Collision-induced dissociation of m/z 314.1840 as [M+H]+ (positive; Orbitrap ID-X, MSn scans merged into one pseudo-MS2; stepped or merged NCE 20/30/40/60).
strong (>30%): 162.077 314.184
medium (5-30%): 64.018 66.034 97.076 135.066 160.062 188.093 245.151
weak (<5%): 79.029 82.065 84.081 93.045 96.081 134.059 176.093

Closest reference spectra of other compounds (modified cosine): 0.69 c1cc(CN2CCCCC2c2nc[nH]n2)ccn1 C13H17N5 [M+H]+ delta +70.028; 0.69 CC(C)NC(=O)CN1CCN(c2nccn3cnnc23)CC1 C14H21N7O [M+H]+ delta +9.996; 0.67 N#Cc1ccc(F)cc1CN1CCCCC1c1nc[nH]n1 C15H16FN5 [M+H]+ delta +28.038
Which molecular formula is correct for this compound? C14H19N9
Precursor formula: C14H20N9+
Which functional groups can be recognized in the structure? tertiary amine
Output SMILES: Cc1nnc2ccc(N3CC(N(C)CCn4ccnn4)C3)nn12
